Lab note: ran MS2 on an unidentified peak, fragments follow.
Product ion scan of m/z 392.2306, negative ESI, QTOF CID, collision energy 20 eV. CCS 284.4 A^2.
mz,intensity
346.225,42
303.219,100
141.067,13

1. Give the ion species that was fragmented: [M+HCOO]-
2. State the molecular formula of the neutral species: C18H29N5O2
3. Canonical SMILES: CCCC(NC(N)=O)C(=O)Nc1cnc(N2CCCCC2C)c(C)c1
